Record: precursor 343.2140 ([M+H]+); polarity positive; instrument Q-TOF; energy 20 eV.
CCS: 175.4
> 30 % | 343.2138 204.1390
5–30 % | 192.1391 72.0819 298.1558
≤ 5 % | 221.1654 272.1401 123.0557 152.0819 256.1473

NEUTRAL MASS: 342.2056
PRECURSOR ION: C19H27N4O2+
FORMULA: C19H26N4O2
RDBE: 9
SMILES: CCN1CCOC(CNC(=O)Cc2ccnn2C)C1c1ccccc1
